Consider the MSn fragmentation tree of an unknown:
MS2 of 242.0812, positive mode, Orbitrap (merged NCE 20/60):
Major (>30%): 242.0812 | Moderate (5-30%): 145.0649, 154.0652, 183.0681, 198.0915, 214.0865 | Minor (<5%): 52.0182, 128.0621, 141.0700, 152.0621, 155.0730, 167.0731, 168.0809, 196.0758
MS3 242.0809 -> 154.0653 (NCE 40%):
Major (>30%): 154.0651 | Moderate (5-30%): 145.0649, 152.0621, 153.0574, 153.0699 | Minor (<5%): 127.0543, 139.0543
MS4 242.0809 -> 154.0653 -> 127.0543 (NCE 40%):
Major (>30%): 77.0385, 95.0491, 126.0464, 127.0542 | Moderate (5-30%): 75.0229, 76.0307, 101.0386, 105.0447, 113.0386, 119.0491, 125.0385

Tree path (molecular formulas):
C14H12NO3+ -(C3H4O3)-> C11H8N+ -(CHN)-> C10H7+
The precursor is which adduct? [M+H]+. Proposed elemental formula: C14H11NO3. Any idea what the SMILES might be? O=C(O)c1cncc(-c2ccc3c(c2)CCO3)c1. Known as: 5-(2,3-dihydro-1-benzofuran-5-yl)pyridine-3-carboxylic acid.
